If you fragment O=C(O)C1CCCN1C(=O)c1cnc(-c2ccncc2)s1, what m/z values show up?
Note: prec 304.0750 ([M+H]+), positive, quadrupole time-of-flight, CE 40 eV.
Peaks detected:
[70.066;0.041[C4H8N+] 105.046;0.341 122.060;0.043 136.022;0.035 162.025;0.220[C8H6N2S+] 163.033;1.000[C8H7N2S+] 165.029;0.057 176.040;0.039 191.027;0.107[C9H7N2OS+] 204.059;0.101[C10H10N3S+] 207.023;0.051[C9H7N2O2S+] 232.054;0.212[C11H10N3OS+] 258.070;0.030[C13H12N3OS+] 260.085;0.720[C13H14N3OS+] 276.080;0.079[C13H14N3O2S+]]
